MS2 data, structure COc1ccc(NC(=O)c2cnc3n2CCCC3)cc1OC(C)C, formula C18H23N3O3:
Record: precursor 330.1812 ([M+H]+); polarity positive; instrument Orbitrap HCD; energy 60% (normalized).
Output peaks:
> {81.0447, 13} [C4H5N2+]
> {82.0526, 6} [C4H6N2+]
> {82.0650, 14}
> {83.0729, 8}
> {122.0838, 89} [C7H10N2+]
> {123.0917, 42} [C7H11N2+]
> {138.0550, 27} [C7H8NO2+]
> {138.0788, 10} [C7H10N2O+]
> {149.0710, 100} [C8H9N2O+]
> {167.0817, 11}
> {244.1084, 5} [C13H14N3O2+]
> {245.1163, 12}
> {258.1240, 8} [C14H16N3O2+]
> {273.1114, 12} [C14H15N3O3+]
> {286.1191, 26} [C15H16N3O3+]
> {288.1348, 6} [C15H18N3O3+]
